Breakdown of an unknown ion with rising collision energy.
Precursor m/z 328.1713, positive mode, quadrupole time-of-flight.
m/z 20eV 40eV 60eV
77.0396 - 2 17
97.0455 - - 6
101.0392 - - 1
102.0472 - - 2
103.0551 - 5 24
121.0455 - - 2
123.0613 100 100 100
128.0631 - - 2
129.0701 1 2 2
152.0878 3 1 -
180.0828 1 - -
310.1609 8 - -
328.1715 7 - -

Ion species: [M+H]+
Main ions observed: 123.0613 C8H8F+
What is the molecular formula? C20H22FNO2
Q: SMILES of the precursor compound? Cc1ccc(F)c(CN(C)C(=O)C2(O)CCc3ccccc3C2)c1
